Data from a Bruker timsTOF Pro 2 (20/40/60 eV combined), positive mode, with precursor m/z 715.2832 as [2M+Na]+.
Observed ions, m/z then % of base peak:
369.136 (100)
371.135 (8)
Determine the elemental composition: C17H22N4O2S.
